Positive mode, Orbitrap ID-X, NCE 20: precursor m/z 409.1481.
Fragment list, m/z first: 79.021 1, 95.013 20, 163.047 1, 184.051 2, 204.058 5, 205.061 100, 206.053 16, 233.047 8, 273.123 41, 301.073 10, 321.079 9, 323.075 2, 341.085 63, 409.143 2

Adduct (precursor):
[M+H]+
Which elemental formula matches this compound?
C19H19F3N4O3
Write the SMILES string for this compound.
O=C(c1cc(-c2ccco2)on1)N(CCn1ccc(C(F)(F)F)n1)C1CCCC1
